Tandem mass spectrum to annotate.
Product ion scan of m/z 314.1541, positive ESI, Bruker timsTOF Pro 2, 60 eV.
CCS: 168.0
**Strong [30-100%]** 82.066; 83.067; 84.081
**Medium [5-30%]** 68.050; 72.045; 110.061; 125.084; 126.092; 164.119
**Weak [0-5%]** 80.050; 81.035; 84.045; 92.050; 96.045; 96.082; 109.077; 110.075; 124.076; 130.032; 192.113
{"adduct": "[M+H]+", "formula": "C14H23N3O3S", "smiles": "Cc1nccn1C1CCCN(C(=O)CS(=O)(=O)C(C)C)C1"}
